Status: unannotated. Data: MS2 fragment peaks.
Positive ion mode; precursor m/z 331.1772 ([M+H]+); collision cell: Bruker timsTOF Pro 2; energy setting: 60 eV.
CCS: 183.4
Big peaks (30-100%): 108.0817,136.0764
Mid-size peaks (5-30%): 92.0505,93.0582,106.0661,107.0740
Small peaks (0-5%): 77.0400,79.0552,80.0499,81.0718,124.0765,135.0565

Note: [M+H]+ assumed; M = 331.1772 - 1.0073 = 330.1699 Da.
Accurate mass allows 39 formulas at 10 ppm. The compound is C17H22N4O3 (+2.2 ppm, 9 rings plus double bonds).
Peak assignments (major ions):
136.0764 C8H10NO+, loss of C9H13N3O2
124.0765 C7H10NO+, loss of C10H13N3O2
108.0817 C7H10N+, loss of C10H13N3O3
107.0740 C7H9N+, loss of C10H14N3O3
106.0661 C7H8N+, loss of C10H15N3O3
93.0582 C6H7N+, loss of C11H16N3O3
92.0505 C6H6N+, loss of C11H17N3O3
Fragment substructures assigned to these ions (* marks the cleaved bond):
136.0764 *Cc1ccc(C)n(C)c1=O
124.0765 *c1ccc(C)n(C)c1=O
Correct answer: c12c(C(=O)NCc3ccc(C)n(C)c3=O)n[nH]c1C(C)OC(C)C2 with formula C17H22N4O3
Some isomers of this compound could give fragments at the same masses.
